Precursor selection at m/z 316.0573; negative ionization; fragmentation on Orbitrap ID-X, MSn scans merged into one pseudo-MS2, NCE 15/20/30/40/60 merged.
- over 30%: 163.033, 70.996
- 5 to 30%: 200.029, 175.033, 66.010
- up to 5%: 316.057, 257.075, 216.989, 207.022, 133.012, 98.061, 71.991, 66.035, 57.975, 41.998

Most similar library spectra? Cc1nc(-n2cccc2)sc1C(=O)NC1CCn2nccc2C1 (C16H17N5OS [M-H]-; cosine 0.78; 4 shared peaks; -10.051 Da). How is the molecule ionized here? [M-H]-. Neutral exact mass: 317.0657. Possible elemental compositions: C12H13F2N3O3S (0.0 ppm), C12H11ClF3N5 (-2.9 ppm), C15H15N3OS2 (-3.4 ppm), C9H14F3N3O4S (-3.6 ppm); 31 CHNOPSFCl formulas within 5 ppm. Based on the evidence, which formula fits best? C15H15N3OS2. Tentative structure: Cc1nc(-n2cccc2)sc1C(=O)NCCc1ccsc1.
